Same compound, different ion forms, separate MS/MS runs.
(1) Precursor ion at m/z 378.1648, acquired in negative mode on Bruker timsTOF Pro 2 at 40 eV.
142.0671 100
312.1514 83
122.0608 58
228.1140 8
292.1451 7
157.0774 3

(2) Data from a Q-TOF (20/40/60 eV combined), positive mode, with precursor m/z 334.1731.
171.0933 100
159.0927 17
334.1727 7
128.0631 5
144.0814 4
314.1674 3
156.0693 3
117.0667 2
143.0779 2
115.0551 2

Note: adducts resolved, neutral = 333.1666 from 378.1648 as [M+HCOO]-, 333.1658 from 334.1731 as [M+H]+.
FORMULA: C18H21F2N3O
FRAGMENTS: from the [M+H]+ precursor, 314.1674 C18H21FN3O+, 144.0814 C7H11FNO+
SMILES: Cc1cc(-n2cccn2)ccc1CNC(=O)CC1CCC(F)(F)C1
